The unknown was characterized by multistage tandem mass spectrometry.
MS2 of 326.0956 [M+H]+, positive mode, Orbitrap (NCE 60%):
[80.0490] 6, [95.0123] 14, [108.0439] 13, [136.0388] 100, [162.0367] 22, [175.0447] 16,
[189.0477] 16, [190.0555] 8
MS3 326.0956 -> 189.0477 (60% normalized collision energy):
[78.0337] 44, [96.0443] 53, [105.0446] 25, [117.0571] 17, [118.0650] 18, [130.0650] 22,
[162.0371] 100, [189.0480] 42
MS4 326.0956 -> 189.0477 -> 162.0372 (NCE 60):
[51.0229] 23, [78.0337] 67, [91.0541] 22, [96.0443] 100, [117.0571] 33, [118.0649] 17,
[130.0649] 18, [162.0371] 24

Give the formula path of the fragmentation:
C17H16N3O2S+ -(C7H7NO2)-> C10H9N2S+ -(CHN)-> C9H8NS+
Question: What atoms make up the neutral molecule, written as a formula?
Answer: C17H15N3O2S
Question: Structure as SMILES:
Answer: COc1ccc(C(=O)NCc2ccnc(-c3cccs3)c2)cn1
